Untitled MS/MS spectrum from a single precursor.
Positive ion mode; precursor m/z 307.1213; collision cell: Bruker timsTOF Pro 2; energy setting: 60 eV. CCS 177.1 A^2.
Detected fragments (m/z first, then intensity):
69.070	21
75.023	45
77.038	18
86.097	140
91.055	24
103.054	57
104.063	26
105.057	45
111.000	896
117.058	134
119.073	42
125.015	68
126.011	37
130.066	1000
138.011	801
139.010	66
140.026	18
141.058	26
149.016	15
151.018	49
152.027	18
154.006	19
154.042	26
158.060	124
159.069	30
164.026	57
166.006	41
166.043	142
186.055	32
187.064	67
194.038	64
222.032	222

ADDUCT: [M+H]+
FORMULA: C16H19ClN2O2
NAME: 1-(3-chlorophenyl)-N-[(1S)-2,2-dimethylcyclopropyl]-2-oxopyrrolidine-3-carboxamide
SMILES: CC1(C)CC1NC(=O)C1CCN(c2cccc(Cl)c2)C1=O
